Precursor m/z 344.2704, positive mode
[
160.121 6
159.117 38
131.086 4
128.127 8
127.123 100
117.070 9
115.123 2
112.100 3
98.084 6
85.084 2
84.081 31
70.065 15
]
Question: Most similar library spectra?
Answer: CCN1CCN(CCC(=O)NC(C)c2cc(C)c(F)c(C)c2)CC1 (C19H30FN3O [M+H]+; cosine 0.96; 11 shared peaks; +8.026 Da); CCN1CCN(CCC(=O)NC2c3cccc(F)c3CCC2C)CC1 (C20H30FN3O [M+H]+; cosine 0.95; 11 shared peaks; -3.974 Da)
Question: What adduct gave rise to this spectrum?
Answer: [M+H]+
Question: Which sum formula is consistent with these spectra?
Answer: C21H33N3O
Question: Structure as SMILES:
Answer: CC(NC(=O)CCN1CCN(CC)CC1)c1ccc2c(c1)CCCC2
Question: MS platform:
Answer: Bruker timsTOF Pro 2
Question: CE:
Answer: 40 eV
Question: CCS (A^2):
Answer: 196.3
